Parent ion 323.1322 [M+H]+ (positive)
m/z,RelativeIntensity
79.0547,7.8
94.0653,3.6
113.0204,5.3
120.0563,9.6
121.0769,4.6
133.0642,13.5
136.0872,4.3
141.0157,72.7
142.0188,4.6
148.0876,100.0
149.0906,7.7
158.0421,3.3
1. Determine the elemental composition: C15H16F2N4O2
2. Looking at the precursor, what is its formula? C15H17F2N4O2+
3. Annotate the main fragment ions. 141.0157 C7H3F2O+; 136.0872 C7H10N3+; 113.0204 C6H3F2+; 94.0653 C6H8N+; 79.0547 C6H7+
4. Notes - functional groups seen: amide; alcohol; benzene ring; aryl fluoride
5. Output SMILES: c1nnc(C2CC(O)C(CNC(=O)c3cc(F)ccc3F)C2)[nH]1
6. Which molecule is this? 2,5-difluoro-N-{[(1S,2S,4R)-2-hydroxy-4-(4H-1,2,4-triazol-3-yl)cyclopentyl]methyl}benzamide
7. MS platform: Bruker timsTOF Pro 2
8. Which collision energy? 40 eV
9. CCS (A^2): 173.4
